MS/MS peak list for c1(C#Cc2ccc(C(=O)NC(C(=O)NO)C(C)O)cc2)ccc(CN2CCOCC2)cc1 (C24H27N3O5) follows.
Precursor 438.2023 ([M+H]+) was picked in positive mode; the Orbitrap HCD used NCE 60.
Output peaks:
189.0708 (24) <C15H9+>, 190.0778 (1000) <C15H10+>, 216.0812 (36) <C16H10N+>, 218.0729 (486) <C16H10O+>, 222.0679 (56), 234.0918 (54) <C16H12NO+>, 246.0918 (48) <C17H12NO+>, 274.0866 (38) <C18H12NO2+>, 290.1180 (70) <C19H16NO2+>
